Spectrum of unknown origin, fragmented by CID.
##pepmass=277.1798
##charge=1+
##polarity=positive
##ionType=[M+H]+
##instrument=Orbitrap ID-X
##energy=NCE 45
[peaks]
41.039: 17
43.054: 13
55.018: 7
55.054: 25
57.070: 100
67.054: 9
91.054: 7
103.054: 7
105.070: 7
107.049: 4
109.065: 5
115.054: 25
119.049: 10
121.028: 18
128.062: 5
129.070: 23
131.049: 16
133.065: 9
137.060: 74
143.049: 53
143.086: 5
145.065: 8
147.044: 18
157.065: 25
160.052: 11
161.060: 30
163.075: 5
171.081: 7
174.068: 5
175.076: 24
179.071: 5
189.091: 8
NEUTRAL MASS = 276.1725
FRAGMENTS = 143.049 C10H7O+; 137.060 C8H9O2+; 57.070 C4H9+
FORMULA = C17H24O3
SMILES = CCCCCCCC(=O)C=Cc1ccc(O)c(OC)c1
